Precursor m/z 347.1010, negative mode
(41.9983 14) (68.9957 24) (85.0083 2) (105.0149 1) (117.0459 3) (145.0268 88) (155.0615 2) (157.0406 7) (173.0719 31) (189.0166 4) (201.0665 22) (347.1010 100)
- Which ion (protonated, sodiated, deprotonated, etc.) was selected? [M-H]-
- Possible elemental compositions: C18H15F3N2O2 (-0.8 ppm), C15H19ClF6 (+0.9 ppm), C16H20N4OS2 (+1.2 ppm), C14H25N2O2PS2 (-3.5 ppm), C13H18F2N4O3S (+4.3 ppm); 50 CHNOPSFCl formulas within 5 ppm
- What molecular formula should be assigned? C18H15F3N2O2
- Neutral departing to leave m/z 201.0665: C7H5F3
- Proposed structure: O=C(Nc1cccc(N2CCCC2=O)c1)c1ccc(C(F)(F)F)cc1
- Which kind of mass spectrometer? Orbitrap ID-X, MSn scans merged into one pseudo-MS2
- CE: merged NCE 20/40/45/60
